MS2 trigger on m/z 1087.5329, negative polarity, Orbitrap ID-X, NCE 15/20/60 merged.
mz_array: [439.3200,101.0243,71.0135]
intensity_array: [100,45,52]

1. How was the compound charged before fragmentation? [M+HCOO]-
2. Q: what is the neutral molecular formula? C52H82O21
3. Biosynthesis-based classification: Terpenoids; Triterpenoids; Oleanane triterpenoids
4. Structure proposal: C=C1CCC2(C(=O)OC3OC(CO)C(O)C(O)C3O)CCC3(C)C(=CCC4C5(C)CCC(OC6OC(CO)C(OC7OC(C)C(O)C(O)C7O)C(OC7OCC(O)C(O)C7O)C6O)C(C)(C)C5CCC43C)C2C1
5. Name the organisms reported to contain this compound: Euptelea polyandra
